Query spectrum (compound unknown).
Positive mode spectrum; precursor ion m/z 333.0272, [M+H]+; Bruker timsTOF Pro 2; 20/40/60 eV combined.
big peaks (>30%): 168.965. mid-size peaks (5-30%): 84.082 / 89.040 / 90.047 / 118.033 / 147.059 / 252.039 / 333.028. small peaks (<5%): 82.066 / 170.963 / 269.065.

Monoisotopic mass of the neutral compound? 332.0194
Parent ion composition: C12H18BrN2O2S+
Interpreted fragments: 168.965 C7H6Br+, 118.033 C4H8NOS+, 90.047 C7H6+
Fragment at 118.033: C4H8NOS+
What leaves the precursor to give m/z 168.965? C5H12N2O2S
Based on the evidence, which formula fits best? C12H17BrN2O2S
Equivalents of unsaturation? 5
Moieties: primary amine; sulfonamide; benzene ring; pyrrolidine; aryl bromide
Candidate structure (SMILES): NCC1CCCN1S(=O)(=O)Cc1ccc(Br)cc1
